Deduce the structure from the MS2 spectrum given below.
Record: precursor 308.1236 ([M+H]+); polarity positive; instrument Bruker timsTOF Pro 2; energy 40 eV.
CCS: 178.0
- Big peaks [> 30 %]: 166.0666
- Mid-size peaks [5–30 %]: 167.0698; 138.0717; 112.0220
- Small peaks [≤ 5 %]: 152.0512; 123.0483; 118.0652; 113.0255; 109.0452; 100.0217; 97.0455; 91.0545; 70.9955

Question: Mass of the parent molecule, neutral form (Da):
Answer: 307.1155
Question: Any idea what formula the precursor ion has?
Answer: C15H19FN3OS+
Question: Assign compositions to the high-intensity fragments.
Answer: 166.0666 C9H9FNO+; 152.0512 C8H7FNO+; 138.0717 C8H9FN+; 123.0483 C7H6FN+; 112.0220 C5H6NS+
Question: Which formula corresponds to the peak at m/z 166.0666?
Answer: C9H9FNO+
Question: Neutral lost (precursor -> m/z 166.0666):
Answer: C6H10N2S
Question: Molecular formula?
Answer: C15H18FN3OS
Question: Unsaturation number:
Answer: 8
Question: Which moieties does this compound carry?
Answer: amide, aniline nitrogen, benzene ring, thiazole, aryl fluoride
Question: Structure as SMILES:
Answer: Cc1ncc(CN(C)C(=O)c2ccc(N(C)C)c(F)c2)s1
Question: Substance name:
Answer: 4-(dimethylamino)-3-fluoro-N-methyl-N-[(2-methyl-1,3-thiazol-5-yl)methyl]benzamide
